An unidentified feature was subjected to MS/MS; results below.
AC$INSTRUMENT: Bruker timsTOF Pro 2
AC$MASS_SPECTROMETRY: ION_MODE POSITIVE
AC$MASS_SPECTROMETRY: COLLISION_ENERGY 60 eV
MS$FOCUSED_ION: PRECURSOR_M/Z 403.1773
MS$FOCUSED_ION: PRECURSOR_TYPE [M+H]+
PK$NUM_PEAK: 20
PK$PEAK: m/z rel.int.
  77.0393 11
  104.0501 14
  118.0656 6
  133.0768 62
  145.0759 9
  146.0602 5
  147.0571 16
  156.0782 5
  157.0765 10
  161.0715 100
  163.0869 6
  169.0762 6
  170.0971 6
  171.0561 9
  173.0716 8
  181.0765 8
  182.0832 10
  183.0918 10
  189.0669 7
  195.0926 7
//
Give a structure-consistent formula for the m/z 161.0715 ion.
C9H9N2O+
Which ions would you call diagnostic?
77.0393 = phenyl
Empirical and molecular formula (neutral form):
C23H22N4O3
Unsaturation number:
15
Identify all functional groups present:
amide; lactam; benzene ring; pyrazole
Predicted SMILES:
O=C1CCc2cc(NC(=O)C3CCOC3c3cnn(-c4ccccc4)c3)ccc2N1
